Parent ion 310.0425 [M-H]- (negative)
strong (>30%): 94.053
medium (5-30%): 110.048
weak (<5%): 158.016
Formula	C13H14ClN3O2S
Fragments	94.053 C5H6N2-
Groups	aniline nitrogen, sulfonamide, benzene ring, pyrazole, aryl chloride
Smiles	Cc1n[nH]c(C)c1S(=O)(=O)N1CCc2cc(Cl)ccc21
Name	5-chloro-1-[(3,5-dimethyl-1H-pyrazol-4-yl)sulfonyl]-2,3-dihydro-1H-indole
Instrument	Bruker timsTOF Pro 2
Collision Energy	60 eV
Ccs	165.3
